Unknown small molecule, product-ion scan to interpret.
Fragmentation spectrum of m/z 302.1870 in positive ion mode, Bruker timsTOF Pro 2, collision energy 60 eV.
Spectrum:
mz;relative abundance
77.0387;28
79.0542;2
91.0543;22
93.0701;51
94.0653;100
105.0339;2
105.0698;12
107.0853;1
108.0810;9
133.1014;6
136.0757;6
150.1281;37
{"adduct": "[M+H]+", "formula": "C17H23N3O2", "smiles": "CC(=O)NC12CC3CC(C1)CC(c1nc(C4CC4)no1)(C3)C2"}
